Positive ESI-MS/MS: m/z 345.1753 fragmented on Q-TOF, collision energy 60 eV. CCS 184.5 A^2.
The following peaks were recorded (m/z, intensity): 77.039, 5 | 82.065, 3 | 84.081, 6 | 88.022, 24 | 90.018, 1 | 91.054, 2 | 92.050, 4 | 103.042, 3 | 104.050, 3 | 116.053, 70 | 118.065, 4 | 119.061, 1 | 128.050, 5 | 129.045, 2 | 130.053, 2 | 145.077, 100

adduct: [M+H]+
neutral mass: 344.1671
diagnostic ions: 77.039 = phenyl
formula: C18H24N4OS
smiles: Cn1c(CN2CCCC2C(=O)N2CCSCC2)nc2ccccc21
